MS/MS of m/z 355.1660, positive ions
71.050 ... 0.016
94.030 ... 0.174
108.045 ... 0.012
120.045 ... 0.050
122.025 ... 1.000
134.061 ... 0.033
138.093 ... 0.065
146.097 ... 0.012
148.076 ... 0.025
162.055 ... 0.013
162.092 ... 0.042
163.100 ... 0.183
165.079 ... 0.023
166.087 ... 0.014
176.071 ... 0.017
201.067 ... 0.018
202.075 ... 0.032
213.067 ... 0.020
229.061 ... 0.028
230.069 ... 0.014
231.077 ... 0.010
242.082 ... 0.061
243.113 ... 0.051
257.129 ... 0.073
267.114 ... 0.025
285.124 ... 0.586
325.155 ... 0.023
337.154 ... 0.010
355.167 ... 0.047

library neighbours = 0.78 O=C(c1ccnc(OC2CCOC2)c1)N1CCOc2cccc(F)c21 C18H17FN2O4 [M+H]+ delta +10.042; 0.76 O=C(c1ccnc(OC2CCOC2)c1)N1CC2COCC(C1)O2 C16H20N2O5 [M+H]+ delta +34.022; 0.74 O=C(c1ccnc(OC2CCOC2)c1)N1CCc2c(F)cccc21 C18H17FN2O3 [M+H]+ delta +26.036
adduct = [M+H]+
formula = C20H22N2O4
fragments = 285.124 C16H17N2O3+; 257.129 C15H17N2O2+; 163.100 C10H13NO+; 122.025 C6H4NO2+; 94.030 C5H4NO+
smiles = CC1(C)CN(C(=O)c2ccnc(OC3CCOC3)c2)c2ccccc2O1
instrument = Bruker timsTOF Pro 2
collision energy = 40 eV
ccs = 186.0
